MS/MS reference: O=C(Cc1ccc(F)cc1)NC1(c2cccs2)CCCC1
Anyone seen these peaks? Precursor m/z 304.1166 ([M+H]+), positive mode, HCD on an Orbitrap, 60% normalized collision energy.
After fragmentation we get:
M/Z: 67.0541, 97.0105, 109.0447, 151.0576, 154.0661
RelativeIntensity: 29, 100, 33, 35, 4
assignment: C5H7+, C5H5S+, C7H6F+, C9H11S+, C8H9FNO+
